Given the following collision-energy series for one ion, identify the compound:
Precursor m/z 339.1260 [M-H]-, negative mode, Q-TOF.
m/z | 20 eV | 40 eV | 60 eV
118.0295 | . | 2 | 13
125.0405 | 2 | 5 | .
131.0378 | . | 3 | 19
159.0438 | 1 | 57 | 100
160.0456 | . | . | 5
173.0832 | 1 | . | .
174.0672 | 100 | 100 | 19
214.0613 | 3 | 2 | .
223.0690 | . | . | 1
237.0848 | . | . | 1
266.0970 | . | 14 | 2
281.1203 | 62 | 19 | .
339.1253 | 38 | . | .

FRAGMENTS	281.1203 C16H14FN4-, 174.0672 C9H8N3O-, 118.0295 C7H4NO-
FORMULA	C18H17FN4O2
SMILES	Cc1ccc(NC(=O)COc2ccc(-c3ncnn3C)cc2)cc1F
